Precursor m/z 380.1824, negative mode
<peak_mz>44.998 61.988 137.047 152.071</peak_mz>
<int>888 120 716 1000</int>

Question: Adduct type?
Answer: [M+HCOO]-
Question: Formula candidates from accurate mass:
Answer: C17H25N3O4 (-0.9 ppm), C12H25F4N3O3 (+3.0 ppm), C10H25N9O2S (-3.0 ppm); 15 CHNOPSFCl formulas within 5 ppm
Question: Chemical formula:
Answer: C17H25N3O4
Question: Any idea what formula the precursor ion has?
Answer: C18H26N3O6-
Question: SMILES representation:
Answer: C1C(NC(=O)Nc2cc(OC)cc(OC)c2)CN1C1CCOCC1
Question: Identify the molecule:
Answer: 1-(3,5-Dimethoxyphenyl)-3-[1-(oxan-4-yl)azetidin-3-yl]urea
Question: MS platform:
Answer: Orbitrap ID-X
Question: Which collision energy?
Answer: NCE 60
